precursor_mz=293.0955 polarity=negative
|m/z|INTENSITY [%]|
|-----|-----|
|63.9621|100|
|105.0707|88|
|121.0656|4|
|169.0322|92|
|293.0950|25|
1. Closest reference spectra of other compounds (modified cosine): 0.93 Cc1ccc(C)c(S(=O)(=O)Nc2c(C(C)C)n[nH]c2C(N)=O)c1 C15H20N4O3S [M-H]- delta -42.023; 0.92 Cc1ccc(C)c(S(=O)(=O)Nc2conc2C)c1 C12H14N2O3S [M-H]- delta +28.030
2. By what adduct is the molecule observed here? [M-H]-
3. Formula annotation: C14H18N2O3S
4. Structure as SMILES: Cc1ccc(S(=O)(=O)Nc2cc(C(C)C)on2)c(C)c1
5. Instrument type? Orbitrap ID-X, MSn scans merged into one pseudo-MS2
6. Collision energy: stepped or merged NCE 20/30/40/60
